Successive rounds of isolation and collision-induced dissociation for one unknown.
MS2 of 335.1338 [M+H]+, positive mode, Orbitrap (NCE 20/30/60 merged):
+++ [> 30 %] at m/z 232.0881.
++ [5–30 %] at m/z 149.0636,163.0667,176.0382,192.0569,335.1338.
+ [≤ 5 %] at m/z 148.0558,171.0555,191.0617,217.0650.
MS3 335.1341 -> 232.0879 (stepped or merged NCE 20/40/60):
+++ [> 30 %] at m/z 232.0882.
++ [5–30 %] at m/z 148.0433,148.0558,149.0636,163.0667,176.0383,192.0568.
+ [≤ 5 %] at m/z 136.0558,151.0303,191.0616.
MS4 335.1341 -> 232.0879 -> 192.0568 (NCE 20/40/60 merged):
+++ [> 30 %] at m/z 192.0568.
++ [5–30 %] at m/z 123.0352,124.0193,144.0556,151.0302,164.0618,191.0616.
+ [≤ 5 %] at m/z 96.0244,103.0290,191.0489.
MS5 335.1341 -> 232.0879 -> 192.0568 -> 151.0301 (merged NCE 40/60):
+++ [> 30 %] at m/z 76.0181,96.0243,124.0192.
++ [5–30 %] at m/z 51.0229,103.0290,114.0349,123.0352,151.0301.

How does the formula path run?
C16H20FN4OS+ -(C4H9NS)-> C12H11FN3O+
Formula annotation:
C16H19FN4OS
Structure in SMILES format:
Cc1cc(C)n(-c2ccc(NC(=O)N3CCSCC3)cc2F)n1
